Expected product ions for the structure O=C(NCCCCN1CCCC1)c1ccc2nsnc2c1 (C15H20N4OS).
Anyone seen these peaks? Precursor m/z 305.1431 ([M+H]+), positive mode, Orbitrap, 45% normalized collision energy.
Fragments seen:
72.0807 -> I=5 "C4H10N+"
84.0807 -> I=3 "C5H10N+"
126.1276 -> I=30 "C8H16N+"
162.9960 -> I=100 "C7H3N2OS+"
180.0227 -> I=4 "C7H6N3OS+"
192.0226 -> I=3 "C8H6N3OS+"
234.0696 -> I=17 "C11H12N3OS+"
305.1431 -> I=4 "C15H21N4OS+"
